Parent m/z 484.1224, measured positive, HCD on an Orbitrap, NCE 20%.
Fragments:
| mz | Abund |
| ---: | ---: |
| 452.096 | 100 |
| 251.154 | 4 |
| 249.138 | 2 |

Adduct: [M+H]+
Formula: C24H26BrN3O3
Precursor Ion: C24H27BrN3O3+
Groups: ester, methoxy, tertiary amine, benzene ring, pyridine, indole, piperidine
Smiles: C12Cc3cn(C)c4cccc(c34)C1(OC)CC(COC(=O)c1cncc(Br)c1)CN2C
Name: nicergoline
